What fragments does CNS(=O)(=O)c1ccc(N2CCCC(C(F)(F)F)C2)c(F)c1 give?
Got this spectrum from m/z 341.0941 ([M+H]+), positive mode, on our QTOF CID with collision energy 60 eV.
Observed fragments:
#m/z	Intensity
97.045	171
122.042	167
123.049	999
126.036	163
135.049	151
136.057	219
217.046	317
247.099	175
